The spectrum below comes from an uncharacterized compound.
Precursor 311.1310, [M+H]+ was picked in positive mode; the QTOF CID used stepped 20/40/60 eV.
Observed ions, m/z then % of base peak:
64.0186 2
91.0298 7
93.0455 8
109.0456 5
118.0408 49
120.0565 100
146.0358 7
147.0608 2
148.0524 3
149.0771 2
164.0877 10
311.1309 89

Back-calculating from [M+H]+, 311.1310 - 1.0073 yields a neutral mass of 310.1237 Da.
Formula: C17H15FN4O, +2.4 ppm, RDBE 12 (one of 38 candidates at 10 ppm).
Formulas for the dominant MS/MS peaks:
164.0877 C10H11FN+, loss of C7H5N3O
146.0358 C7H4N3O+, loss of C10H12FN
109.0456 C7H6F+, loss of C10H10N4O; fluorobenzyl
Cleaved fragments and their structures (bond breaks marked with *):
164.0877 *N1CCC(c2ccccc2F)C1
146.0358 *C(=O)c1nccn2ccnc12
109.0456 *C(*)c1ccccc1F
Solution: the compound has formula C17H15FN4O and SMILES O=C(c1nccn2ccnc12)N1CCC(c2ccccc2F)C1.
